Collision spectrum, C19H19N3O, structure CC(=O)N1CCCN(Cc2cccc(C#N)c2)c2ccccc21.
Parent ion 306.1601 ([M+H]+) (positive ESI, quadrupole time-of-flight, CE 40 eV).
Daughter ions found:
116.050:11 119.061:28 130.066:34 132.069:7 133.076:8 147.092:84 148.100:100 173.108:3 190.111:8 209.108:4 236.119:23 264.150:5
CCS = 166.4
